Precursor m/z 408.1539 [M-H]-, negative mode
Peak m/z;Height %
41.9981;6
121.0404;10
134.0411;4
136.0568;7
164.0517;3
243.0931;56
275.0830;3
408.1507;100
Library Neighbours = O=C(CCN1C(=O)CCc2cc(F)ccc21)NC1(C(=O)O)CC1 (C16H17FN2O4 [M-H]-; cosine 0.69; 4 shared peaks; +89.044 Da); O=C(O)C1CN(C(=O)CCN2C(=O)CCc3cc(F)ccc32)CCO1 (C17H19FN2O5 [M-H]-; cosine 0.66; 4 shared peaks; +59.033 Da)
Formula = C23H21F2N3O2
Smiles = Cc1cc(CNC(=O)c2cncc(C(=O)NCc3ccc(F)c(C)c3)c2)ccc1F
Instrument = Orbitrap ID-X
Collision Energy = merged NCE 20/30/60
